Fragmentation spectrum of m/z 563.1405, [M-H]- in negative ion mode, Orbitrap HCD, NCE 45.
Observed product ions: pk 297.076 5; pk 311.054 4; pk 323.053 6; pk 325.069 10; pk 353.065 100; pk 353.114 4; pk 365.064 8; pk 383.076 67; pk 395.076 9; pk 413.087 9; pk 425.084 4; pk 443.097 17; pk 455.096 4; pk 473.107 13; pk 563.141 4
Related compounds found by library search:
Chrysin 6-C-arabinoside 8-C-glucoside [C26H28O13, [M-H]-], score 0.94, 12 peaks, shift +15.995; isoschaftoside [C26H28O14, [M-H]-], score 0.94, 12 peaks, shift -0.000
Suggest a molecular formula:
C26H28O14
Which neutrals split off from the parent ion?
C6H12O6 (a hexose) to 383.076
Assigned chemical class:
Flavonoids / Flavonoid glycosides
Which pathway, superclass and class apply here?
Shikimates and Phenylpropanoids > Flavonoids > Flavones
Which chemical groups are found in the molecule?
phenol; alcohol; benzene ring
What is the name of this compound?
Schaftoside
Can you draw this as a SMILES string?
C1OC(c2c(O)c(C3OC(CO)C(O)C(O)C3O)c(O)c3c(=O)cc(-c4ccc(O)cc4)oc23)C(O)C(O)C1O
Reported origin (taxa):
Passiflora incarnata, Vitex polygama, Vitex lucens and 40 more
